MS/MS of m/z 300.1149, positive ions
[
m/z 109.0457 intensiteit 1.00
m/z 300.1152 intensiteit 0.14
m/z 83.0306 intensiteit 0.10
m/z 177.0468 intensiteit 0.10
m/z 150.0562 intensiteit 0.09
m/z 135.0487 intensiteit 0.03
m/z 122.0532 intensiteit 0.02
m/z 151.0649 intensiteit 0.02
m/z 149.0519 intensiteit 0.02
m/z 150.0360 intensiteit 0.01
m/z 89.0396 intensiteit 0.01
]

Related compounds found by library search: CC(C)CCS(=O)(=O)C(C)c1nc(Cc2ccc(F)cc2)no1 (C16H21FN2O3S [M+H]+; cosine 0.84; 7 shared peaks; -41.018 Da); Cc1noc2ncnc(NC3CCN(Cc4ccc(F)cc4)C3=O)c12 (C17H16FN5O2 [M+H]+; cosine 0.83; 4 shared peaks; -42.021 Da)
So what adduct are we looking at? [M+H]+
Candidate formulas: C16H14FN3O2 (+2.1 ppm), C11H14F5N3O (+6.4 ppm), C13H18FN3O2S (-9.2 ppm); 32 CHNOPSFCl formulas within 10 ppm
Neutral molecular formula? C16H14FN3O2
Peak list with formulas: 177.0468 C9H6FN2O+; 109.0457 C7H6F+
Which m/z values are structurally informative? 109.0457 = fluorobenzyl
SMILES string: Fc1ccccc1Cc1noc(-c2noc3c2CCCC3)n1
Compound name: 3-{3-[(2-fluorophenyl)methyl]-1,2,4-oxadiazol-5-yl}-4,5,6,7-tetrahydro-1,2-benzoxazole
Instrument: Bruker timsTOF Pro 2
Energy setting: stepped 20/40/60 eV
Collision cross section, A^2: 168.0
